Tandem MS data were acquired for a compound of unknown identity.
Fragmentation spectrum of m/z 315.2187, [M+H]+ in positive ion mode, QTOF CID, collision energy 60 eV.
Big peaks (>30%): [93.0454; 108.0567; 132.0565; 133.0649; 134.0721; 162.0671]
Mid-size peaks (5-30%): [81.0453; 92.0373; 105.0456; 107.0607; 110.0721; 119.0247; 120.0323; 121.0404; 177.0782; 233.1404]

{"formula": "C18H26N4O", "name": "N-cyclohexyl-3-methyl-N-(2-methylpropyl)-[1,2,4]triazolo[4,3-a]pyridine-6-carboxamide", "smiles": "Cc1nnc2ccc(C(=O)N(CC(C)C)C3CCCCC3)cn12"}
